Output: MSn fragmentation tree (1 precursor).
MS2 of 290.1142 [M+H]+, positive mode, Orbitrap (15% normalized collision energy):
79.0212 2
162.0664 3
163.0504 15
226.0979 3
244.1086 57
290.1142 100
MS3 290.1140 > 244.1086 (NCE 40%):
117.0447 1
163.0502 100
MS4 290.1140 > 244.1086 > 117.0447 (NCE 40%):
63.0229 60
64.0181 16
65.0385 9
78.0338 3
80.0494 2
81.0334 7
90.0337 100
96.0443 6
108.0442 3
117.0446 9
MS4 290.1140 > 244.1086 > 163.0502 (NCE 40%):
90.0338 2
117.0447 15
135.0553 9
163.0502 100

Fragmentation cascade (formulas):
C14H16N3O4+ -(CH2O2)-> C13H14N3O2+ -(C6H9NO2)-> C7H5N2+
Q: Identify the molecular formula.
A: C14H15N3O4
Q: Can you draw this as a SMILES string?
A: O=C(NC1(C(=O)O)CCOCC1)c1cn2ccccc2n1
